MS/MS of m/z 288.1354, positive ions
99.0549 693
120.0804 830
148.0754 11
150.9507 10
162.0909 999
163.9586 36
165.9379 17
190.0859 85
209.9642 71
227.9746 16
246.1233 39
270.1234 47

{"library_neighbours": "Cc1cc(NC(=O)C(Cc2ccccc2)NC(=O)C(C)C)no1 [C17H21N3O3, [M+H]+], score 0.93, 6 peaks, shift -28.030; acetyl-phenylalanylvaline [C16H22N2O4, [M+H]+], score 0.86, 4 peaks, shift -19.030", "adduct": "[M+H]+", "neutral_mass": "287.1270", "formula": "C15H17N3O3", "neutral_losses": "H2O (water) to 270.1234; C2H2O (ketene) to 246.1233", "diagnostic_ions": "120.0804 = phenylalanine immonium", "smiles": "CC(=O)NC(Cc1ccccc1)C(=O)Nc1cc(C)on1", "instrument": "Orbitrap ID-X", "collision_energy": "NCE 20%"}
